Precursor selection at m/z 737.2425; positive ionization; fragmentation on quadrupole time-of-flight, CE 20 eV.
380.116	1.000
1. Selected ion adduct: [2M+Na]+
2. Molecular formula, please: C17H19N5O2S
3. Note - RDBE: 11
